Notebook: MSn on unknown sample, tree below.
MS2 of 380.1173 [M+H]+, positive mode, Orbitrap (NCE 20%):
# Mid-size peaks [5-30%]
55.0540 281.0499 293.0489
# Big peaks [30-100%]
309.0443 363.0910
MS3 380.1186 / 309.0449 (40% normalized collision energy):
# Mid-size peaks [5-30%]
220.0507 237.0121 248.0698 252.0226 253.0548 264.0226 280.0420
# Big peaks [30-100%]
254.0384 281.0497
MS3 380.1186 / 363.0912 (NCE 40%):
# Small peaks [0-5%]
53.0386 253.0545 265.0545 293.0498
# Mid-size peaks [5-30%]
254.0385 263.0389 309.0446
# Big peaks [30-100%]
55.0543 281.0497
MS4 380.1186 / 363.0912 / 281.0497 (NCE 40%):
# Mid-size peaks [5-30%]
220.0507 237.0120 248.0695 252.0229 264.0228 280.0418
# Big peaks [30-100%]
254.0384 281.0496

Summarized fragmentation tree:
C19H18N5O2S+, minus C4H9N gives C15H9N4O2S+
C19H18N5O2S+, minus H3N gives C19H15N4O2S+, minus C5H6O gives C14H9N4OS+
Question: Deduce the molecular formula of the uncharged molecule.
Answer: C19H17N5O2S
Question: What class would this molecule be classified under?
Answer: Organoheterocyclic compounds > Pyridines and derivatives > Phenylpyridines
Question: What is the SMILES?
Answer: N#Cc1c(N)nc(SCC(N)=O)c(C#N)c1-c1ccc(OCC2CC2)cc1
Question: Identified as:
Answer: BAY 60-6583
